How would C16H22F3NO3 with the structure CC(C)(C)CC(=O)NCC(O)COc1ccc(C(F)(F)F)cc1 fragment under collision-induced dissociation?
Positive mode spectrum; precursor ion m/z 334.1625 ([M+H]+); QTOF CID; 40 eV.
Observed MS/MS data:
	175.037: 100
	201.052: 73
	173.057: 56
	236.091: 51
	153.051: 46
	99.081: 43
	172.134: 34
	71.086: 27
	133.045: 27
	145.027: 19
	218.079: 18
	74.060: 15
